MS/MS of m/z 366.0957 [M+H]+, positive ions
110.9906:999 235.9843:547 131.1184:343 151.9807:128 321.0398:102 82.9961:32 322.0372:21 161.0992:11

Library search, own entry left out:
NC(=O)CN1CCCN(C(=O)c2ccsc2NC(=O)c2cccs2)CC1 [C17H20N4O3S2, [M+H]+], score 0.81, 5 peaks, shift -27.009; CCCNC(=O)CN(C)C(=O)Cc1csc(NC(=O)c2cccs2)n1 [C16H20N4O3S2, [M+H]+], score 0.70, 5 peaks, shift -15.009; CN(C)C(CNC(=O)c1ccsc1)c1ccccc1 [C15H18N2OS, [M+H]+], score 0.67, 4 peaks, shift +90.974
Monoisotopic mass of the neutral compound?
365.0868
Candidate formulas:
C9H25ClN5O2PS2 (+2.3 ppm), C8H22Cl2N7O3P (-4.0 ppm), C16H19N3O3S2 (+4.5 ppm), C18H20FNO2S2 (-9.7 ppm); 121 CHNOPSFCl formulas within 10 ppm
Molecular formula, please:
C16H19N3O3S2
What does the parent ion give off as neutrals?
C2H7N (dimethylamine or ethylamine) to 321.0398
Can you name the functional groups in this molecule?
amide; thiophene
Molecular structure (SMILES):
CCNC(=O)CN(CC)C(=O)c1ccsc1NC(=O)c1cccs1
Identity:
N-(3-{ethyl[(ethylcarbamoyl)methyl]carbamoyl}thiophen-2-yl)thiophene-2-carboxamide
Instrument:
Bruker timsTOF Pro 2
Collision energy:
stepped 20/40/60 eV
CCS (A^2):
258.9
